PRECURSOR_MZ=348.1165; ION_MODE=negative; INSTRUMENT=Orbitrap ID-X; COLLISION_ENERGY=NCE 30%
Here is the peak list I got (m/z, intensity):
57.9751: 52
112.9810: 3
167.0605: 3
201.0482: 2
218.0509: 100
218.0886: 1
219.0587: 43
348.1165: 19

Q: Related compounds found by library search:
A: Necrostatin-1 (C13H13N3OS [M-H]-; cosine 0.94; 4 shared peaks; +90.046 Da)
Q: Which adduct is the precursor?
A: [M-H]-
Q: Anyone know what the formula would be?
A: C20H19N3OS
Q: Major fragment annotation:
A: 219.0587 C11H11N2OS-; 218.0509 C11H10N2OS-; 57.9751 CNS-
Q: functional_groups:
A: lactam, benzene ring, indole
Q: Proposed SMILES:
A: CC(c1ccccc1)N1C(=O)C(Cc2c[nH]c3ccccc23)NC1=S
